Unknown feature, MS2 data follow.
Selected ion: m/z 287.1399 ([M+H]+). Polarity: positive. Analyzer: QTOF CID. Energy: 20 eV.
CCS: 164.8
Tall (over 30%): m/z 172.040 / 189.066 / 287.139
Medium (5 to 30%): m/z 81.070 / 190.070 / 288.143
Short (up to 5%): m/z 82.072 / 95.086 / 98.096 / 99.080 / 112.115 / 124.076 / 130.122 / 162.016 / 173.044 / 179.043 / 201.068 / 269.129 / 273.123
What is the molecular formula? C16H18N2O3. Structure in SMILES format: CC(CO)(NC(=O)c1ocnc1-c1ccccc1)C1CC1.
